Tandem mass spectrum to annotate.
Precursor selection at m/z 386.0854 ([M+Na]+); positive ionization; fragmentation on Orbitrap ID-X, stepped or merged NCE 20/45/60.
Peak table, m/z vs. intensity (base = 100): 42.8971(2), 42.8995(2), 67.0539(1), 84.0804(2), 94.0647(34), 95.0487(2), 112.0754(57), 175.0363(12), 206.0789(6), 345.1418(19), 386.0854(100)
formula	C16H15F2N5OS
smiles	n1(C)ncc(C(=O)NCCc2nc(-c3ccccn3)cs2)c1C(F)F
